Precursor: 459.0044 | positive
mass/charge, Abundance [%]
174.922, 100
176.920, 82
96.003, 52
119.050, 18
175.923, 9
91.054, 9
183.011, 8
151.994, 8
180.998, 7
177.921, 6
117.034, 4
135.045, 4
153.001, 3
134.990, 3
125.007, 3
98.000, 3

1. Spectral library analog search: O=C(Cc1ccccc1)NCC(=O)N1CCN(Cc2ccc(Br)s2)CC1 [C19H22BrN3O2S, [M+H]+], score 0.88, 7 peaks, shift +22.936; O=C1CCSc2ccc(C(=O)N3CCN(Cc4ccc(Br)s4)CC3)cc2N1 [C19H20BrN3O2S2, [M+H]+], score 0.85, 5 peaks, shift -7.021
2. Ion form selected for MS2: [M+H]+
3. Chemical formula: C17H19BrN2O4S2
4. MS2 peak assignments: 174.922 C5H4BrS+, 119.050 C8H7O+, 96.003 C5H4S+
5. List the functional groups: amide; sulfonamide; benzene ring; morpholine; thiophene; aryl bromide
6. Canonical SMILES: Cc1ccc(C(=O)NCc2ccc(Br)s2)cc1S(=O)(=O)N1CCOCC1
7. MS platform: Bruker timsTOF Pro 2
8. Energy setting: 60 eV
9. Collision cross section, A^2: 202.1
